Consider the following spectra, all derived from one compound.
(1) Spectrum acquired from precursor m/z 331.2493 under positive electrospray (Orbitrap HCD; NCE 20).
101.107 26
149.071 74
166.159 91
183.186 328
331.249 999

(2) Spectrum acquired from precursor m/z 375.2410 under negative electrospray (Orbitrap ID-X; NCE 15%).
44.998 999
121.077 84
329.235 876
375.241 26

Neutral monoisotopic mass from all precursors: 330.2420 from 331.2493 as [M+H]+; 330.2428 from 375.2410 as [M+HCOO]-.
Question: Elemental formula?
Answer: C19H30N4O
Question: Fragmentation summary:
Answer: from the [M+HCOO]- precursor, 329.235 C19H29N4O-; 121.077 C7H9N2-
Question: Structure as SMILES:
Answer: Cc1ccc(NC(=O)NCC2CCCN2C2CCCCC2)c(C)n1
